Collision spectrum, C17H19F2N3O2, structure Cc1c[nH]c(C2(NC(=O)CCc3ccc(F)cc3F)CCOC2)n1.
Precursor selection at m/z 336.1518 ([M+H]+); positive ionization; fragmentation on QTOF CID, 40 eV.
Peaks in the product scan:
83.061 (2) [C4H7N2+]  95.061 (6) [C5H7N2+]  109.077 (10)  121.076 (8) [C7H9N2+]  122.085 (7)  123.056 (27) [C6H7N2O+]  123.092 (54) [C7H11N2+]  127.036 (8) [C7H5F2+]  133.077 (5)  141.052 (9) [C8H7F2+]  151.087 (100)  186.074 (4) [C9H10F2NO+]
